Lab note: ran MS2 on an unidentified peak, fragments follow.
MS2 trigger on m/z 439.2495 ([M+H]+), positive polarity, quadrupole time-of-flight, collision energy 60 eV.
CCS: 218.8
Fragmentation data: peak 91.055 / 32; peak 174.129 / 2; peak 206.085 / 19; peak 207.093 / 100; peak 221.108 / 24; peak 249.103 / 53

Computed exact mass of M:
438.2420
Parent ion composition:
C28H31N4O+
Fragmentation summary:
249.103 C16H13N2O+, 207.093 C14H11N2+, 91.055 C7H7+
Propose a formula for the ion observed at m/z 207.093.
C14H11N2+
To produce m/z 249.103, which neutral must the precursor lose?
C12H18N2
Class-specific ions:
91.055 = benzyl/tropylium
Identify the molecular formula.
C28H30N4O
Total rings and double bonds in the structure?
16
Which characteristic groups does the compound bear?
amide; tertiary amine; benzene ring; piperidine; imidazole
Give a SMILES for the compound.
O=C(CCc1nc2ccccc2n1-c1ccccc1)NC1CCN(Cc2ccccc2)CC1
